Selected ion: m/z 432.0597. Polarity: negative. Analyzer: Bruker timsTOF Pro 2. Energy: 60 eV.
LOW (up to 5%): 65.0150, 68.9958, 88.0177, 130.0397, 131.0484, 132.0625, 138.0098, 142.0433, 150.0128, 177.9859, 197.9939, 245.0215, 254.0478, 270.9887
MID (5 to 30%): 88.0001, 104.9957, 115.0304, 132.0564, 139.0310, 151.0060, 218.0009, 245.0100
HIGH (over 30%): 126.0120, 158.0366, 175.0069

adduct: [M-H]-
precursor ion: C18H10ClF3N7O-
fragments: 245.0100 C10H5ClF3N2-, 175.0069 C9H4ClN2-, 68.9958 CF3-
formula: C18H11ClF3N7O
rdbe: 15
groups: amide; benzene ring; pyrazole; trifluoromethyl; aryl chloride
smiles: O=C(Nc1cccc(-n2cnnn2)c1)c1cnn(-c2ccc(Cl)cc2)c1C(F)(F)F
name: 1-(4-chlorophenyl)-N-[3-(1H-1,2,3,4-tetrazol-1-yl)phenyl]-5-(trifluoromethyl)-1H-pyrazole-4-carboxamide
